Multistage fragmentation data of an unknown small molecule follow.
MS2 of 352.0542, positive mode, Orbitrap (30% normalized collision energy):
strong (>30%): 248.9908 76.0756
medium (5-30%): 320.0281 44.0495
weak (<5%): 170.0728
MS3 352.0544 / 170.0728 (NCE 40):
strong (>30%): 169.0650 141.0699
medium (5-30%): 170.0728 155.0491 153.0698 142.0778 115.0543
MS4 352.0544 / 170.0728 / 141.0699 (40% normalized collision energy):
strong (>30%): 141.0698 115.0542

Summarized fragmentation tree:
C16H19BrNO3+, minus C4H9BrNO2 gives C12H10O+, minus CHO gives C11H9+
{"adduct": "[M+H]+", "formula": "C16H18BrNO3", "smiles": "COCCNC(=O)Cc1c(OC)ccc2cc(Br)ccc12", "name": "2-(6-bromo-2-methoxynaphthalen-1-yl)-N-(2-methoxyethyl)acetamide"}
